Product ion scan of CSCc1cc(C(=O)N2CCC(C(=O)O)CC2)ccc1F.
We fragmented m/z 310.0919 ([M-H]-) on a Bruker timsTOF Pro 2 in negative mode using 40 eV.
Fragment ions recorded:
[109.047:13] C7H6F-, [140.009:100] C7H5FS-, [155.032:47] C8H8FS-, [155.037:29] C10H5NO-, [162.013:7], [176.054:8] C10H10NS-, [220.114:83] C13H15FNO-, [246.096:14].
CCS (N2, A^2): 196.4
